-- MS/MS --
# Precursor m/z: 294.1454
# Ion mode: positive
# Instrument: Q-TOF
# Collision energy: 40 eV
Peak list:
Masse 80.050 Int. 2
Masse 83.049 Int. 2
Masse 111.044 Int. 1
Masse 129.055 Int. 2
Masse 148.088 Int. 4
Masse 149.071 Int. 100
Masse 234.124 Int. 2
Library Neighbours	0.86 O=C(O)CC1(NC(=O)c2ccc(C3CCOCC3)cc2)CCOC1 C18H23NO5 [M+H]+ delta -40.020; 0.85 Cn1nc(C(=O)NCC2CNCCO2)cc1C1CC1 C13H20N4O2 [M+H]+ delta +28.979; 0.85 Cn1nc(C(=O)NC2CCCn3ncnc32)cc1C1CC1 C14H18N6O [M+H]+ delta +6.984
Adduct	[M+H]+
Formula	C14H19N3O4
Fragments	149.071 C8H9N2O+; 148.088 C8H10N3+
Smiles	C1OCCC1(CC(=O)O)NC(=O)c1cc(C2CC2)n(C)n1
